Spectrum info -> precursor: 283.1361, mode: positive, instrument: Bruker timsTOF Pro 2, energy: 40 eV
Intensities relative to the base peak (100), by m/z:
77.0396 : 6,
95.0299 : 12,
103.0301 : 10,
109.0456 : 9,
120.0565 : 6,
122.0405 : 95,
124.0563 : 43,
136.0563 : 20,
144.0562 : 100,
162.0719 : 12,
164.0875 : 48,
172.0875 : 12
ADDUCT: [M+H]+
FORMULA: C16H15FN4
GROUPS: aniline nitrogen, nitrile, benzene ring, pyridine, pyrrolidine, aryl fluoride
SMILES: N#Cc1ccc(NC2CCN(c3ccccc3F)C2)nc1
